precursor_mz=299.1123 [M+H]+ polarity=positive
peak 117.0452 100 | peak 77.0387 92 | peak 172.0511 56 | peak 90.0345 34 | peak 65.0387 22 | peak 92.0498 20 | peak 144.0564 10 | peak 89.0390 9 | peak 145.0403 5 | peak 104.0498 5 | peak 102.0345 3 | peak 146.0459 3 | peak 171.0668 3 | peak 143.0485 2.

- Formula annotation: C13H13F3N4O
- PRECURSOR_FORMULA: C13H14F3N4O+
- Which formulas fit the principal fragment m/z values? 172.0511 C9H6N3O+; 77.0387 C6H5+
- Substructure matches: amide, benzene ring, trifluoromethyl
- Please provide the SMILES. CCC(NC(=O)c1ncn(-c2ccccc2)n1)C(F)(F)F
- Title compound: 1-phenyl-N-(1,1,1-trifluorobutan-2-yl)-1H-1,2,4-triazole-3-carboxamide
- Which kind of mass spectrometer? Bruker timsTOF Pro 2
- Energy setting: 60 eV
- Collision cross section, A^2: 169.1
